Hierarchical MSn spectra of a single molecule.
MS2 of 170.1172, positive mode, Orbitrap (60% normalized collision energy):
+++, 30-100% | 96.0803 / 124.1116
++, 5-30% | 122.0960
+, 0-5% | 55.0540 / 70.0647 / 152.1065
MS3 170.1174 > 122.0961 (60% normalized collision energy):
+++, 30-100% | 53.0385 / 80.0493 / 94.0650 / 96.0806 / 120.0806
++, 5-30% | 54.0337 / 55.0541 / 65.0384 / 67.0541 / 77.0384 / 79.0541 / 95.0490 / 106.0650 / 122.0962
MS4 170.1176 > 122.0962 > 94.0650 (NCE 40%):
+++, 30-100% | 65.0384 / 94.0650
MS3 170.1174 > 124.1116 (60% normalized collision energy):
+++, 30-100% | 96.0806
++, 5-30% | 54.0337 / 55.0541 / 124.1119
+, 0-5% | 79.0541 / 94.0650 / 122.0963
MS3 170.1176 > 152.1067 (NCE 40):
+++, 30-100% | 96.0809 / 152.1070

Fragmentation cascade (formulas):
C9H16NO2+ -(CH4O2)-> C8H12N+ -(C2H4)-> C6H8N+
C9H16NO2+ -(CH2O2)-> C8H14N+
C9H16NO2+ -(H2O)-> C9H14NO+
Which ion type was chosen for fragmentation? [M+H]+
Empirical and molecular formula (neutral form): C9H15NO2
2D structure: O=C(O)C1CCCC2CCCN21
